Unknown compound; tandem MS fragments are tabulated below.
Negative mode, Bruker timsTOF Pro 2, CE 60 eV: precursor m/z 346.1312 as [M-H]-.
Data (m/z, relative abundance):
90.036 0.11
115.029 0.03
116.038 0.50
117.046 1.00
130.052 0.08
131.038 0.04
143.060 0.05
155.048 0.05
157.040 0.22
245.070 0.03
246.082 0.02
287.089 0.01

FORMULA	C19H17N5O2
NAME	N-{1-[(methylcarbamoyl)methyl]-1H-indol-6-yl}-1H-indazole-4-carboxamide
SMILES	CNC(=O)Cn1ccc2ccc(NC(=O)c3cccc4[nH]ncc34)cc21
